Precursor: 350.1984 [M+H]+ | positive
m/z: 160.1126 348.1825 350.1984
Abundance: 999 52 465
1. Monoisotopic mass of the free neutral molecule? 349.1903
2. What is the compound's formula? C20H23N5O
3. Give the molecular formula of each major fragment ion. 160.1126 C11H14N+
4. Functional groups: amide; tertiary amine; benzene ring; pyridine; pyrazole
5. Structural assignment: c12ncc(NC(=O)C(C)N3CCc4ccccc4C3)cc1c(C)nn2C
6. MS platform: Bruker timsTOF Pro 2
7. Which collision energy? 20 eV
8. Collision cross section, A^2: 195.6
